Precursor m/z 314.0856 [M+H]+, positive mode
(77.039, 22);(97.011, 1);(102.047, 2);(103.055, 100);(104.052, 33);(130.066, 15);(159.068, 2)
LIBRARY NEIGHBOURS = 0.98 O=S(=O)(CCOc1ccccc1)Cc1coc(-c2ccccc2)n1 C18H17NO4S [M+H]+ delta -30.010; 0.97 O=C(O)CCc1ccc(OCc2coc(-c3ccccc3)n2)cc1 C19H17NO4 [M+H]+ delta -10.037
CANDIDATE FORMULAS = C17H15NO3S (+3.4 ppm), C15H17F2NS2 (+4.1 ppm), C12H22Cl2NO2P (+5.8 ppm), C14H19NO3S2 (-7.4 ppm); 48 CHNOPSFCl formulas within 10 ppm
FORMULA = C17H15NO3S
FRAGMENTS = 130.066 C9H8N+; 77.039 C6H5+
DIAGNOSTIC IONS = 77.039 = phenyl
SMILES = COc1ccccc1S(=O)Cc1coc(-c2ccccc2)n1
INSTRUMENT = Bruker timsTOF Pro 2
COLLISION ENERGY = 60 eV
